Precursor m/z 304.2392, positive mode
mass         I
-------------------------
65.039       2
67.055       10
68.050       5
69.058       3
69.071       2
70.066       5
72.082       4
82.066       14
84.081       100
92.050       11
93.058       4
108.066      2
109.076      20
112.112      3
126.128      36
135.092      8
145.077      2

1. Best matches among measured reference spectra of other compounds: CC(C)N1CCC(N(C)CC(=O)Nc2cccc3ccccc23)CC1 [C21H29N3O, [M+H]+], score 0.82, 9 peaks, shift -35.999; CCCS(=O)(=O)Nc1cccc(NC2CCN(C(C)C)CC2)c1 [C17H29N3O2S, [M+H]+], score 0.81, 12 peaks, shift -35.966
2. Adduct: [M+H]+
3. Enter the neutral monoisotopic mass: 303.2311
4. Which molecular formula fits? C18H29N3O
5. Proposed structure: CCCC(=O)Nc1cccc(NC2CCN(C(C)C)CC2)c1
6. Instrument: Bruker timsTOF Pro 2
7. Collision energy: 60 eV
8. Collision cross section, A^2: 173.5
